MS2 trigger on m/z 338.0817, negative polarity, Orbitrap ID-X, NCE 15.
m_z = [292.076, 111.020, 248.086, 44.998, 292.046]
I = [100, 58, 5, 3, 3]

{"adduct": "[M+HCOO]-", "formula": "C13H15N3O3S", "groups": "carboxylic acid; amide; thiophene; imidazole", "smiles": "CCc1ccc(C(=O)NCCn2cnc(C(=O)O)c2)s1"}
